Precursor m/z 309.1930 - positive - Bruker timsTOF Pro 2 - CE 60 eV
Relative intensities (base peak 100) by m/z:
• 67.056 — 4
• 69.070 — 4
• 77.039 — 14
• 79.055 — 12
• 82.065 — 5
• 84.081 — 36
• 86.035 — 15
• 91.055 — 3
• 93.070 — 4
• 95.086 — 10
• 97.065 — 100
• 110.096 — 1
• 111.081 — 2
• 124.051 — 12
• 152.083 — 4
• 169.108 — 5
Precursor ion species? [M+H]+
What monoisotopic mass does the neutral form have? 308.1848
Parent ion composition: C15H25N4O3+
What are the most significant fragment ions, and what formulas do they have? 97.065 C6H9O+; 86.035 C2H4N3O+; 84.081 C5H10N+
Give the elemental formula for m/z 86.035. C2H4N3O+
The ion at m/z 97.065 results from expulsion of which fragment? C9H16N4O2
Which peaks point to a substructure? 84.081 = tetrahydropyridinium (piperidine type)
Based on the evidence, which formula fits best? C15H24N4O3
Degree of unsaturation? 6
Functional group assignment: amide; piperidine
What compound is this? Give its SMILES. CC1OC(C)C(C(=O)N2CCC(n3cn[nH]c3=O)CC2)C1C
